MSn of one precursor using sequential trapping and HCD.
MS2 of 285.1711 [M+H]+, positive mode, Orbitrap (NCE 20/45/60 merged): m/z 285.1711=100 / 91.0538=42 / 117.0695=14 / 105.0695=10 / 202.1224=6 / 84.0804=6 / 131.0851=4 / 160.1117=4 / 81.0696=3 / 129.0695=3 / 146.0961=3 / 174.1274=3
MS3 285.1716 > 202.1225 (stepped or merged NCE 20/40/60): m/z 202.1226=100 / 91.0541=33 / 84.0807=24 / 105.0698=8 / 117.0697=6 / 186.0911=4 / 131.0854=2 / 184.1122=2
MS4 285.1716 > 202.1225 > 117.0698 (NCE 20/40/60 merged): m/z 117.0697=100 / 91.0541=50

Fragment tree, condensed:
C16H21N4O+ -(C3H5N3)-> C13H16NO+ -(C4H7NO)-> C9H9+
formula: C16H20N4O
smiles: Cn1nncc1C(=O)N1CCCC(C)(c2ccccc2)C1
